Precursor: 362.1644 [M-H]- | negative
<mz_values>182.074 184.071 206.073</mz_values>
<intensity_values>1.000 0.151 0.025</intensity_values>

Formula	C19H26ClN3O2
Smiles	CC(C)c1noc(CCCC(=O)Nc2c(CC)ccc(Cl)c2CC)n1
Name	N-(3-chloro-2,6-diethylphenyl)-4-[3-(propan-2-yl)-1,2,4-oxadiazol-5-yl]butanamide
Instrument	Bruker timsTOF Pro 2
Collision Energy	40 eV
Ccs	195.6
